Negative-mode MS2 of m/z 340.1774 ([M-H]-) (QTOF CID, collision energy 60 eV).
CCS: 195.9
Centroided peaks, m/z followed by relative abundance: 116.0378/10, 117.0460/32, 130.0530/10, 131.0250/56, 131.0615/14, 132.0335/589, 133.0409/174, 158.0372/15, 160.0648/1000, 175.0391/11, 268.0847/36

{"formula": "C18H23N5O2", "smiles": "CCn1c(=O)[nH]c2ccc(C(=O)NC(c3cnn(C)c3)C(C)C)cc21"}
